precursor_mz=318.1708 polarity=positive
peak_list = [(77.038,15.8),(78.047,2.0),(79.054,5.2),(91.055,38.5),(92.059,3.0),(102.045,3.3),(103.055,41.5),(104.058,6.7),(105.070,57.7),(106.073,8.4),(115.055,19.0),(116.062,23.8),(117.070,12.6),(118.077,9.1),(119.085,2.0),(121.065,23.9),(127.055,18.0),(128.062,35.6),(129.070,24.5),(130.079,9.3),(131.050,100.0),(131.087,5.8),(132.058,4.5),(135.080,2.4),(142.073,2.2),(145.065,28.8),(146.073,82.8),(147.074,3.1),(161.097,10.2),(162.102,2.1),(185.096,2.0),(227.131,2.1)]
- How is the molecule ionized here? [M+H]+
- Which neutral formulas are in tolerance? C11H23N7O2S (+0.4 ppm), C18H23NO4 (+2.6 ppm), C13H23F4NO3 (+6.7 ppm), C18H24ClN3 (-7.4 ppm); 25 CHNOPSFCl formulas within 10 ppm
- Suggest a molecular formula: C18H23NO4
- Annotate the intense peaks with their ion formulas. 146.073 C10H10O+, 131.050 C9H7O+, 105.070 C8H9+
- Translate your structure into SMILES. c1(C2(C(=O)N3CCCC(C(=O)O)C3)CC2)ccc(C)c(OC)c1
- Instrument: Bruker timsTOF Pro 2
- Energy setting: 60 eV
- CCS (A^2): 175.4
